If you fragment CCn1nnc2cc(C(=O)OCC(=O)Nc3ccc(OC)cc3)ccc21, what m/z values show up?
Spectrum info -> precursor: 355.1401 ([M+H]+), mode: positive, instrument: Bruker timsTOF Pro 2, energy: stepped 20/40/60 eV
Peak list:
174.0667,"100"|164.0460,"91"|355.1406,"77"|192.0775,"68"|118.0297,"50"|90.0344,"12"|232.0721,"6"|108.0449,"6"|146.0356,"6"|117.0580,"3"|136.0763,"3"|91.0547,"3"|80.0499,"2"
